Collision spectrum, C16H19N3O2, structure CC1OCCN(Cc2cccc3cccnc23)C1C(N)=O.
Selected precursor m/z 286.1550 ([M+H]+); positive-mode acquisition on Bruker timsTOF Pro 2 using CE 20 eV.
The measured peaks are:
m/z 142.0657[62.7]|156.0813[4.4]|241.1341[37.5]|286.1556[100.0].
